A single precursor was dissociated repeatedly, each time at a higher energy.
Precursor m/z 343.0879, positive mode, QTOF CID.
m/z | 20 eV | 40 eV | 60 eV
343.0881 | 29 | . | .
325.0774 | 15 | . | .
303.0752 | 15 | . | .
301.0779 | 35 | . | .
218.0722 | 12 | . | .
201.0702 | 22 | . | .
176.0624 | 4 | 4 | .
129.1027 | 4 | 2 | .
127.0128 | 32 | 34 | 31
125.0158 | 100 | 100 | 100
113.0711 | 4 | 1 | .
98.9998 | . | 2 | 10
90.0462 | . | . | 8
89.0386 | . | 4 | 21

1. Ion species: [M+H]+
2. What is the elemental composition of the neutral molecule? C15H19ClN2O3S
3. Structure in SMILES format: C1CN(C(=O)CS(=O)Cc2ccccc2Cl)CCN1C(C)=O
4. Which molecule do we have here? 1-(4-acetylpiperazin-1-yl)-2-[(2-chlorophenyl)methanesulfinyl]ethan-1-one
